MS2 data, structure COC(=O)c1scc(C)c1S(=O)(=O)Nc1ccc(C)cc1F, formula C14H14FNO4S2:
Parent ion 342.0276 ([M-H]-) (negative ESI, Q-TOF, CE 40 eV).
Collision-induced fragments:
79.019	21
94.996	11
97.012	30
103.043	22
111.998	100
123.048	82
154.009	14
155.016	9
167.004	16
198.038	44
199.046	36
204.029	34
213.058	9
215.041	12
218.045	86
226.033	14
243.036	32
246.039	79
278.064	12
342.028	21
